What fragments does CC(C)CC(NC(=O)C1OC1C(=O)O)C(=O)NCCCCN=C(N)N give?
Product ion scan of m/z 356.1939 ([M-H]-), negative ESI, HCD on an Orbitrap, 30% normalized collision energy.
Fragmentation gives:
41.0141;17
58.0406;6
87.0083;100
112.0877;8
114.0921;7
129.0916;6
155.0822;7
155.1185;6
185.1654;87
197.1653;13
210.1605;15
214.1919;16
224.1762;7
226.1918;57
227.1869;50
268.1768;16
